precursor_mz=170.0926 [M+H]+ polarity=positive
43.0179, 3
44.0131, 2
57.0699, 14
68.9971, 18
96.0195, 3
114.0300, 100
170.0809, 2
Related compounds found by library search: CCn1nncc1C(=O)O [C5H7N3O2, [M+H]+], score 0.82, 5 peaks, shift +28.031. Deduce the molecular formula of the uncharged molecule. C7H11N3O2. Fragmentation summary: 114.0300 C3H4N3O2+, 57.0699 C4H9+. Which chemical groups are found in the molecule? carboxylic acid. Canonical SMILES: CC(C)(C)n1cc(C(=O)O)nn1. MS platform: Orbitrap ID-X. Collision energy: NCE 20%.
